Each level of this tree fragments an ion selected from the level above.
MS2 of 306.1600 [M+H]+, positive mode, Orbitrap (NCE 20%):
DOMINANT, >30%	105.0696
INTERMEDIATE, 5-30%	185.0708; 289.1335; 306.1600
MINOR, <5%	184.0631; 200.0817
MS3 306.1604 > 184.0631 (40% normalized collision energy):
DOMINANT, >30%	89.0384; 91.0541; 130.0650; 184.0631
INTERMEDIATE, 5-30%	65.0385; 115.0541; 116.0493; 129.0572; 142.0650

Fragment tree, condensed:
C19H20N3O+ -(C8H12N)-> C11H8N2O+
Q: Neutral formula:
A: C19H19N3O
Q: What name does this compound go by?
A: N-(4-methylbenzyl)-N-[3-(2-pyrimidinyloxy)benzyl]amine
Q: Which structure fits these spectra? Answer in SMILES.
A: Cc1ccc(CNCc2cccc(Oc3ncccn3)c2)cc1
